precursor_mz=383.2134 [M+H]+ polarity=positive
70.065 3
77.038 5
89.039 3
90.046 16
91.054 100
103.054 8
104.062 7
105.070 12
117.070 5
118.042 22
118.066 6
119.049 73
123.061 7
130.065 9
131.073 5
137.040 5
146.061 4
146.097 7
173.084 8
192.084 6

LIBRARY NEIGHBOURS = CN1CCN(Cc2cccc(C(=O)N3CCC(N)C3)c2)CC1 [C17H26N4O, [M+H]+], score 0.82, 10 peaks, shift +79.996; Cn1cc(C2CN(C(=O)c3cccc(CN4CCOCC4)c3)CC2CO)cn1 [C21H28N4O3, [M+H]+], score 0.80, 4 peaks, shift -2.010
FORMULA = C23H27FN2O2
SMILES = Cc1cc(C2CN(C(=O)c3ccc(CN4CCCC4)cc3)CCO2)ccc1F
INSTRUMENT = Bruker timsTOF Pro 2
COLLISION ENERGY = 60 eV
CCS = 209.2
